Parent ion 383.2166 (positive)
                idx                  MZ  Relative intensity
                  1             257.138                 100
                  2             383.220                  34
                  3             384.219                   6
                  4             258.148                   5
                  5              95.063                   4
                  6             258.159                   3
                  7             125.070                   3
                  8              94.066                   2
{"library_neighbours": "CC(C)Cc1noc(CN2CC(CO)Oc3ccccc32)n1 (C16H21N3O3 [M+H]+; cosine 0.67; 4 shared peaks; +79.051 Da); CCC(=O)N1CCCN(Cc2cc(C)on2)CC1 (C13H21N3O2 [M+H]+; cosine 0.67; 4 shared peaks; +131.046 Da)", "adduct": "[M+Na]+", "candidate_formulas": "C18H28N6O2 (0.0 ppm), C17H32N2O6 (+3.7 ppm), C18H33FN2O2S (+7.5 ppm); 26 CHNOPSFCl formulas within 10 ppm", "formula": "C18H28N6O2", "smiles": "Cc1nn(C)c(C)c1C1C(NCc2noc(C(C)(C)C)n2)CC(=O)N1C", "instrument": "Bruker timsTOF Pro 2", "collision_energy": "20/60 eV combined", "ccs": "203.3"}
